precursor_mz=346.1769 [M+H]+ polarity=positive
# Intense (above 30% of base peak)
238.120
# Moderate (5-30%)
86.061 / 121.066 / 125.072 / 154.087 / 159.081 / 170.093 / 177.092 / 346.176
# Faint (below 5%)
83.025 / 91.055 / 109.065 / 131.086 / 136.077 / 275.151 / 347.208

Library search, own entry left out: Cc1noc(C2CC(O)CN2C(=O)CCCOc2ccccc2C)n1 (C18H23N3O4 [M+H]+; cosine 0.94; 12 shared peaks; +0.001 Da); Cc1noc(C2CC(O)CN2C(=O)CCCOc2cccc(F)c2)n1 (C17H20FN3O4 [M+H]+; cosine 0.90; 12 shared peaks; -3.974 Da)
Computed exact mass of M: 345.1689
Which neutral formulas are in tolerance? C9H25FN7O4P (+1.9 ppm), C18H23N3O4 (+2.2 ppm), C18H23F4NO (-5.7 ppm), C14H29ClFNO5 (-6.4 ppm); 47 CHNOPSFCl formulas within 10 ppm
Candidate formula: C18H23N3O4
Fragment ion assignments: 238.120 C11H16N3O3+; 177.092 C11H13O2+; 170.093 C7H12N3O2+; 154.087 C8H12NO2+; 86.061 C4H8NO+
Best-matching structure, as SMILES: Cc1cccc(OCCCC(=O)N2CC(O)CC2c2nc(C)no2)c1
Instrument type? Bruker timsTOF Pro 2
Energy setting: 20/40/60 eV combined
Collision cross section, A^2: 184.1
